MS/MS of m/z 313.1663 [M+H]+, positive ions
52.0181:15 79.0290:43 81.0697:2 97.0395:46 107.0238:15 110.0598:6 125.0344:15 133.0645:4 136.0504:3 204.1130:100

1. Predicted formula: C17H20N4O2
2. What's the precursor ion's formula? C17H21N4O2+
3. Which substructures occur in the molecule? amide, pyridine, piperidine
4. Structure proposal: Cc1cnccc1OCC1CCN(C(=O)c2cnccn2)CC1
5. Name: 2-(4-{[(3-methylpyridin-4-yl)oxy]methyl}piperidine-1-carbonyl)pyrazine
6. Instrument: Orbitrap ID-X, MSn scans merged into one pseudo-MS2
7. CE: merged NCE 15/20/30/40/60
